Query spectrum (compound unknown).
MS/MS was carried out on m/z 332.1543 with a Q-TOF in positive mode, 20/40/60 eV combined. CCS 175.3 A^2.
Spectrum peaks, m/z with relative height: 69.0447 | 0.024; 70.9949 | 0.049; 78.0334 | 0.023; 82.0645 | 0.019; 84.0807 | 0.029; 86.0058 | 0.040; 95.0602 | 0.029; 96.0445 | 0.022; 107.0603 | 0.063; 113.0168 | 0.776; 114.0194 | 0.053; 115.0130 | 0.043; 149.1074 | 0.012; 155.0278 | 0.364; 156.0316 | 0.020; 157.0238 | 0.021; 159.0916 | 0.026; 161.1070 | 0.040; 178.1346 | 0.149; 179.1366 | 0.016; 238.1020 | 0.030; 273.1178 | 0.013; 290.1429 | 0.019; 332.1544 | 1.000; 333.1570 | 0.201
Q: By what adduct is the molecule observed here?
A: [M+H]+
Q: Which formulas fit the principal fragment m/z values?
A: 178.1346 C10H16N3+; 161.1070 C10H13N2+; 155.0278 C6H7N2OS+; 113.0168 C4H5N2S+; 107.0603 C6H7N2+
Q: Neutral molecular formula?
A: C16H21N5OS
Q: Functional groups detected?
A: amide, tertiary amine, aniline nitrogen, pyridine, pyrrolidine, thiazole
Q: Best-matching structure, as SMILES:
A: C1CN(Cc2csc(NC(C)=O)n2)CC1CNc1ccccn1
